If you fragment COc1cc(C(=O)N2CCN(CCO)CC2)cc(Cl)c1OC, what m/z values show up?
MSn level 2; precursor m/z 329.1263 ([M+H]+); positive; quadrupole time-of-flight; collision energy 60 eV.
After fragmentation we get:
77.039,836 C6H5+
78.046,257 C6H6+
79.054,272 C6H7+
93.034,350
100.008,454
108.058,719
111.001,611 C6H4Cl+
121.029,445 C7H5O2+
125.988,484 C6H3ClO+
128.003,444 C6H5ClO+
140.975,271
154.990,971 C7H4ClO2+
155.998,1000 C7H5ClO2+
199.016,411 C9H8ClO3+
Collision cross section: 185.0
